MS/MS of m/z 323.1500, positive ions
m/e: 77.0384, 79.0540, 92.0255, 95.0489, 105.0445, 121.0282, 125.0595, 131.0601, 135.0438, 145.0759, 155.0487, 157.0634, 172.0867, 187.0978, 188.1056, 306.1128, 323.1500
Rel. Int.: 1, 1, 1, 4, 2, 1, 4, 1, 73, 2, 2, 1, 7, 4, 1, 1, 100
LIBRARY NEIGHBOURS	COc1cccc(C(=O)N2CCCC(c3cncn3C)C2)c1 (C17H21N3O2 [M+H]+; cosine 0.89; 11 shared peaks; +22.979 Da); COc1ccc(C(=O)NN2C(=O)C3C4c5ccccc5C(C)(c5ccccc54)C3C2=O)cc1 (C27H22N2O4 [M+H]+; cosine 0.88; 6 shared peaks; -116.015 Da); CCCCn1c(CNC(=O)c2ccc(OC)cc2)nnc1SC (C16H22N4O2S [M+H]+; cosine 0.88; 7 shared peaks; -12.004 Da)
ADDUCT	[M+H]+
NEUTRAL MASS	322.1430
CANDIDATE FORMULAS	C18H18N4O2 (-0.8 ppm), C13H18F4N4O (+3.3 ppm), C15H24F2O3S (+4.0 ppm); 20 CHNOPSFCl formulas within 5 ppm
FORMULA	C18H18N4O2
FRAGMENTS	187.0978 C10H11N4+; 172.0867 C10H10N3+; 135.0438 C8H7O2+; 95.0489 C6H7O+
RDBE	12
SMILES	COc1ccc(C(=O)NCc2cncc(-c3cnn(C)c3)c2)cc1
INSTRUMENT	Orbitrap ID-X
COLLISION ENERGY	NCE 15/20/45/60 merged
